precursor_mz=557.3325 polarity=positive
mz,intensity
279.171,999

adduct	[2M+H]+
formula	C15H22N2O3
precursor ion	C30H45N4O6+
rdbe	6
instrument	Bruker timsTOF Pro 2
collision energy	20 eV
ccs	219.3
